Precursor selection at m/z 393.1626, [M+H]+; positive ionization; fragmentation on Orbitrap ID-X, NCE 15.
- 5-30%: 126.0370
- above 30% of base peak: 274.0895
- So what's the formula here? C23H24N2O2S
- Assign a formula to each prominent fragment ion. 274.0895 C15H16NO2S+; 126.0370 C6H8NS+
- Annotated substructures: amide, methoxy, aniline nitrogen, benzene ring, thiophene
- Structure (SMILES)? c1cc(OC)ccc1CC(=O)NCC(c1cccs1)N1CCc2ccccc21
